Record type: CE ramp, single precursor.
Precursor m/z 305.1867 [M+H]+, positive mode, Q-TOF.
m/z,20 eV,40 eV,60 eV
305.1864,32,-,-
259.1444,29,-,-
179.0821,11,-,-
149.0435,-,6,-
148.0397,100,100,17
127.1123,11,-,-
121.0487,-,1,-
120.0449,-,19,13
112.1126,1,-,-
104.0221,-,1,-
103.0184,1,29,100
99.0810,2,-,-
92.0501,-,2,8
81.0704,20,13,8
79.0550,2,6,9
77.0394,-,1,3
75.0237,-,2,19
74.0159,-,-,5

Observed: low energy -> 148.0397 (C8H6NO2+) base peak; high energy -> 103.0184 (C7H3O+) base peak.
1. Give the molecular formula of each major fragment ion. 259.1444 C15H19N2O2+, 179.0821 C9H11N2O2+, 148.0397 C8H6NO2+, 127.1123 C8H15O+, 120.0449 C7H6NO+, 103.0184 C7H3O+, 81.0704 C6H9+, 75.0237 C6H3+
2. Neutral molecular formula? C17H24N2O3
3. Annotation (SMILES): CC1(C)C(OCC)CC1N(C)C(=O)c1ccc(C(N)=O)cc1
